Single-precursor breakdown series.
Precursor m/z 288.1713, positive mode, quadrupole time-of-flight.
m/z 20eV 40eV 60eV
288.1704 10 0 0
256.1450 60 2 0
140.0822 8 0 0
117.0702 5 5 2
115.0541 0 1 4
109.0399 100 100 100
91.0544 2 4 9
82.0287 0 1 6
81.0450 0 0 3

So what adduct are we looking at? [M+H]+
State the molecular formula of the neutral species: C16H21N3O2
Structure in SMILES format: COCC(Cc1ccccc1)N(C)C(=O)c1cnn(C)c1
Identified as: N-(1-methoxy-3-phenylpropan-2-yl)-N,1-dimethyl-1H-pyrazole-4-carboxamide
